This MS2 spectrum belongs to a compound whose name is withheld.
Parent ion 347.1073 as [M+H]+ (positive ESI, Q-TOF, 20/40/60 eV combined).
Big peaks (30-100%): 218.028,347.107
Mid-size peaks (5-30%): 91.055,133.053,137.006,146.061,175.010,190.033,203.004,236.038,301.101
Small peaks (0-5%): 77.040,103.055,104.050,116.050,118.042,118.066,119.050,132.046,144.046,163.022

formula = C17H18N2O4S
smiles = COc1ccccc1-c1nc(C(=O)N2CCC(C)(C(=O)O)C2)cs1
